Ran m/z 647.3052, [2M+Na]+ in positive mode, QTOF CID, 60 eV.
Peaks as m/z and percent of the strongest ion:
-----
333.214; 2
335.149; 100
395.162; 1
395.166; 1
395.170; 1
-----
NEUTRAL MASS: 312.1586
FORMULA: C17H20N4O2
